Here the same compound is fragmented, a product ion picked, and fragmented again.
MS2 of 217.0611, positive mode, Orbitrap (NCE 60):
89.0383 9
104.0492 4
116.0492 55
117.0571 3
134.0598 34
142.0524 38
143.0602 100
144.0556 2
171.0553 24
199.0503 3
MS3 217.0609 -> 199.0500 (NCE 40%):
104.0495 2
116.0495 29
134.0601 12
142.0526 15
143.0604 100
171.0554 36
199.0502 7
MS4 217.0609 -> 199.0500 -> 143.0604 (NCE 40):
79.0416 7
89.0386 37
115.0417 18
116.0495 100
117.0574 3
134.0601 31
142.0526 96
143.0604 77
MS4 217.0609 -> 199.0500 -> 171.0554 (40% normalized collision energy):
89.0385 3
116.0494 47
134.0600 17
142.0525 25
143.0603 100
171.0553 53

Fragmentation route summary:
C11H9N2O3+ -(H2O)-> C11H7N2O2+ -(C2O2)-> C9H7N2+
C11H9N2O3+ -(H2O)-> C11H7N2O2+ -(CO)-> C10H7N2O+
Determine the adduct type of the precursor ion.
[M+H]+
Which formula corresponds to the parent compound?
C11H8N2O3
Structure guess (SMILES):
O=C(O)c1ccc(-c2cccnc2)[nH]c1=O
